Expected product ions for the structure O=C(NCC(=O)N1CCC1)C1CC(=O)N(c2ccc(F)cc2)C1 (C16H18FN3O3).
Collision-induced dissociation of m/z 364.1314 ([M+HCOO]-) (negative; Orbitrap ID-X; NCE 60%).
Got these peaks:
|Mass|Rel. Int.|
|---|---|
|41.998|18|
|44.998|100|
|82.029|6|
|83.024|5|
|93.034|6|
|95.013|17|
|99.019|5|
|110.024|9|
|111.019|13|
|138.019|80|
|177.066|5|
|195.076|60|
